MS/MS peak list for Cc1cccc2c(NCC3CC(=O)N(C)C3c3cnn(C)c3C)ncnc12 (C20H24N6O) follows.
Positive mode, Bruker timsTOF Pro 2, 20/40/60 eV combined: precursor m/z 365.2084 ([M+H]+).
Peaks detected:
<Mz>172.0876 365.2095 206.1295 157.0639 194.1293 110.0605 135.0920 145.0763 160.0874 175.0870 147.0921 143.0608 149.1084 109.0769 118.0654 116.0500 171.0794 269.1393 163.0874</Mz>
<h>100 52 29 28 21 20 11 9 9 9 8 8 6 5 4 4 3 3 2</h>
